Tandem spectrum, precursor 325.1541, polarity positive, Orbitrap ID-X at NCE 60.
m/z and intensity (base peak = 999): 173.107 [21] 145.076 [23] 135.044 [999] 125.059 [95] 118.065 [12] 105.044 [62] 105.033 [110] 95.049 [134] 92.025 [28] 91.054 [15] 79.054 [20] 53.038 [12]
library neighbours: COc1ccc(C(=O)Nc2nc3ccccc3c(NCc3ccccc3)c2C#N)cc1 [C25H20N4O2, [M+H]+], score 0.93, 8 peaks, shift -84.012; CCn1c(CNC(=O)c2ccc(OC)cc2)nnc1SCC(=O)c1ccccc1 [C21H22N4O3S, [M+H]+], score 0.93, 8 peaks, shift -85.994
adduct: [M+H]+
formula: C19H20N2O3
fragments: 135.044 C8H7O2+; 105.033 C7H5O+; 95.049 C6H7O+
diagnostic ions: 135.044 = methylenedioxybenzyl or methoxybenzoyl; 105.033 = benzoyl
groups: amide, alcohol, methoxy, benzene ring
smiles: CCC1=NN(C(=O)c2ccc(OC)cc2)C(O)(c2ccccc2)C1
name: 3-ethyl-1-(4-methoxybenzoyl)-5-phenyl-4,5-dihydro-1H-pyrazol-5-ol
